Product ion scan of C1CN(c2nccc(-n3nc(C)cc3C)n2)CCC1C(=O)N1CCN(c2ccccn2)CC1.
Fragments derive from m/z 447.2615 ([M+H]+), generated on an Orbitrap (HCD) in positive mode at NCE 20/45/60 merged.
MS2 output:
S above 30% of base peak: 447.2611,202.1086,256.1555,284.1507 | M 5-30%: 121.0759,228.1243,164.1181 | W below 5%: 240.1242,109.0758,160.0867,254.1400,266.1395
